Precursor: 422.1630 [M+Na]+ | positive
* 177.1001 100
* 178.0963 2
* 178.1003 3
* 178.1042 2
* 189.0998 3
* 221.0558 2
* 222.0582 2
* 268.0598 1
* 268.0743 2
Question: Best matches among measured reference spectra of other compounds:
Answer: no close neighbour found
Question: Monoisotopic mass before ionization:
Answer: 399.1729
Question: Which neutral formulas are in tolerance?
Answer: C17H32ClFNO4P (-0.9 ppm), C11H27FN9O2PS (+1.9 ppm), C20H25N5O2S (+2.2 ppm); 93 CHNOPSFCl formulas within 10 ppm
Question: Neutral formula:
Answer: C20H25N5O2S
Question: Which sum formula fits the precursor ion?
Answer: C20H25N5NaO2S+
Question: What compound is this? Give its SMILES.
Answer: CC(C)(c1ccccc1)c1nnc(NC(=O)N2CCCC2C(=O)NC2CC2)s1
Question: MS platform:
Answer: Bruker timsTOF Pro 2
Question: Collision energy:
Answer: 40 eV
Question: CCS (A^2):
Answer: 209.2
